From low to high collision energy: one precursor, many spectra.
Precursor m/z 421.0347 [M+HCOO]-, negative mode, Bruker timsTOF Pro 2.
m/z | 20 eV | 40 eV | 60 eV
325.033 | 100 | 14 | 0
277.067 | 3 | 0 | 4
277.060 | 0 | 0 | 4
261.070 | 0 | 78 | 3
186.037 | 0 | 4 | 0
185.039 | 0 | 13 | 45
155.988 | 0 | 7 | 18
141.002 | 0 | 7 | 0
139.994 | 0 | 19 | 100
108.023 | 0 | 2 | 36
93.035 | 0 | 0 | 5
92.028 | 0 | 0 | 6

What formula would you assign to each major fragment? 261.070 C13H13N2O2S-, 185.039 C7H9N2O2S-, 139.994 C6H4O2S-
What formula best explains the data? C14H14F2N2O4S2
What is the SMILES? CN(Cc1cccnc1)S(=O)(=O)c1ccc(S(=O)(=O)C(F)F)cc1
Title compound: 4-difluoromethanesulfonyl-N-methyl-N-[(pyridin-3-yl)methyl]benzene-1-sulfonamide
